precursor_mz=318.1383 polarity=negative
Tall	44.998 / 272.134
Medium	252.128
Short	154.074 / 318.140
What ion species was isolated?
[M+HCOO]-
How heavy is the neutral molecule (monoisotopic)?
273.1401
Which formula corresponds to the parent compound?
C11H17F2N5O
For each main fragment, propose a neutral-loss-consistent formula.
272.134 C11H16F2N5O-
Neutral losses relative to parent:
CH2O2 (formic acid from the adduct) to 272.134
Annotation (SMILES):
Cn1nncc1CNC(=O)NC1CCC(F)(F)CC1
MS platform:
Orbitrap ID-X
CE:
NCE 20%
